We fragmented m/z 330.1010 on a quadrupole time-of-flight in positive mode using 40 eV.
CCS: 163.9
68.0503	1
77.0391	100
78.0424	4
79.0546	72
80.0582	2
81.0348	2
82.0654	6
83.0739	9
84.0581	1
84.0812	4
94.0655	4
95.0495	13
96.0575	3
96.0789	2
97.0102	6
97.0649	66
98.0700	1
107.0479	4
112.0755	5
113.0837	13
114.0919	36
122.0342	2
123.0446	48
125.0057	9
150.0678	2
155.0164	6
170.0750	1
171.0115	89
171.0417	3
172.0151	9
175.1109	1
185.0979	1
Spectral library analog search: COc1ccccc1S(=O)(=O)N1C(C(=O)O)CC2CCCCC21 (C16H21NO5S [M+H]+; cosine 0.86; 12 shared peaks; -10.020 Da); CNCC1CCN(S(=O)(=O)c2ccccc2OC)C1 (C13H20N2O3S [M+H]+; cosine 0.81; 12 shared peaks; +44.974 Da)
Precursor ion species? [M+H]+
Molecular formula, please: C14H19NO6S
Peaks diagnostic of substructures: 77.0391 = phenyl
SMILES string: COc1ccccc1S(=O)(=O)NC(C(=O)O)C1CCOCC1
